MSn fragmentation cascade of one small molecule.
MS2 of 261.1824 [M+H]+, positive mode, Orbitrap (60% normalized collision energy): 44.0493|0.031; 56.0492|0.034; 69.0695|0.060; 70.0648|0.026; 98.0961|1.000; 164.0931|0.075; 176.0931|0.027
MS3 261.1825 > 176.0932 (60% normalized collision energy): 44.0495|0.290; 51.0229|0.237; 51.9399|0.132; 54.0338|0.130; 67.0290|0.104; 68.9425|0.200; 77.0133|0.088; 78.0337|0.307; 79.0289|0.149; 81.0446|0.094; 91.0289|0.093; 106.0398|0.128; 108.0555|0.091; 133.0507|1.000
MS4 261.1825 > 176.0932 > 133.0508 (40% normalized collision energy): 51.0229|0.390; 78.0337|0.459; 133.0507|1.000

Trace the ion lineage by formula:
C13H21N6+ -(C5H11N)-> C8H10N5+ -(C2H5N)-> C6H5N4+
Question: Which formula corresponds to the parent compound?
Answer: C13H20N6
Question: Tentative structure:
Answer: CN(CC1CCNCC1)c1ncnc2c1cnn2C
